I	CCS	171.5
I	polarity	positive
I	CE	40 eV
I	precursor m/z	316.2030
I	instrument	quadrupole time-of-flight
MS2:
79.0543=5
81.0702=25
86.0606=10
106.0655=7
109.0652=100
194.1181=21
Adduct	[M+H]+
Neutral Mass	315.1947
Formula	C18H25N3O2
Rdbe	8
Groups	amide; lactam; pyridine
Smiles	O=C(NCCc1ccccn1)C1CCCCC1N1CCCC1=O
